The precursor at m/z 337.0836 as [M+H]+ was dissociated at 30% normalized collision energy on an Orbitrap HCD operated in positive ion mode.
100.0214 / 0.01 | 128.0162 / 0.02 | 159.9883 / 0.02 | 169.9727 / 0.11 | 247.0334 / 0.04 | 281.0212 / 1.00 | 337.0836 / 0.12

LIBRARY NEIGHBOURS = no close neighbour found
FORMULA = C16H17FN2OS2
FRAGMENTS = 281.0212 C12H10FN2OS2+, 247.0334 C12H8FN2OS+, 169.9727 C6H4NOS2+
SMILES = CCC(C)Sc1nc2c(c(=O)n1-c1ccc(F)cc1)SCC2
